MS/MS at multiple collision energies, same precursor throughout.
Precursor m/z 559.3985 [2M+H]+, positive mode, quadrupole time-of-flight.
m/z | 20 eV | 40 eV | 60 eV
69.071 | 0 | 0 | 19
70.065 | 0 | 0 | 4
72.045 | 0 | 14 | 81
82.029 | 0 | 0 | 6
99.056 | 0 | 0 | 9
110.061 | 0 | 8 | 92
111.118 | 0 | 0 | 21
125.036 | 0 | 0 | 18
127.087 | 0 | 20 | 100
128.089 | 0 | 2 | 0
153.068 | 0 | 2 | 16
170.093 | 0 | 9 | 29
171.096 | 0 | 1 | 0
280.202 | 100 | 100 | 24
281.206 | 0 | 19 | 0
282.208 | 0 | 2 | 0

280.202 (C15H26N3O2+) is most intense at low collision energy but is overtaken by 127.087 (C6H11N2O+) at high collision energy.
fragments	280.202 C15H26N3O2+; 170.093 C7H12N3O2+; 153.068 C7H9N2O2+; 127.087 C6H11N2O+; 125.036 C5H5N2O2+; 111.118 C8H15+; 110.061 C6H8NO+; 72.045 C3H6NO+
formula	C15H25N3O2
smiles	CCc1cc(CNC(=O)NC(C)C2CCCCC2)on1
